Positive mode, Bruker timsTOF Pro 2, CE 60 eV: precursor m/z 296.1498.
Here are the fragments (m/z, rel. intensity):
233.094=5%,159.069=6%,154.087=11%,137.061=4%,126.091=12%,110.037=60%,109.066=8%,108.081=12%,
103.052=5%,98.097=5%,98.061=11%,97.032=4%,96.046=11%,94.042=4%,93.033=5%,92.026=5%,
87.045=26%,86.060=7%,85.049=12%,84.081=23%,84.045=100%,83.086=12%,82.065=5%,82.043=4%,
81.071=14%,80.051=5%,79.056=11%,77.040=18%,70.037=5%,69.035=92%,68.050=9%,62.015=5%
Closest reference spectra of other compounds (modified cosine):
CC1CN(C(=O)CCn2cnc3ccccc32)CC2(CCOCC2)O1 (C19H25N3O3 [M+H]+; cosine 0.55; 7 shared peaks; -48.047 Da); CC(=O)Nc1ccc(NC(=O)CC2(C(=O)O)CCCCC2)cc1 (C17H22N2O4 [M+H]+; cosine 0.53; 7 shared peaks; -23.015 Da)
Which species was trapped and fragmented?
[M+H]+
What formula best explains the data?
C15H21NO5
Telltale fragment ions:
77.040 = phenyl
Report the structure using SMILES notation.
COc1ccccc1OC(C)CNC(=O)C(C)CC(=O)O
